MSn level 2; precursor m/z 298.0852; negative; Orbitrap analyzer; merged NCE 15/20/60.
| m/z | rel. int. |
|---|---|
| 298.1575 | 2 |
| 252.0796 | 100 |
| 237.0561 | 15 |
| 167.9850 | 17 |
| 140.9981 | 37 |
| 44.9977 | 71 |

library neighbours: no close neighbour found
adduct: [M+HCOO]-
candidate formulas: C13H16ClNO2 (+0.2 ppm), C6H16ClN7S (-2.5 ppm), C9H14F3N3S (+3.7 ppm); 10 CHNOPSFCl formulas within 5 ppm
formula: C13H16ClNO2
groups: amide; methoxy; benzene ring; aryl chloride
smiles: CC1(C)CC1C(=O)Nc1ccc(OC)c(Cl)c1
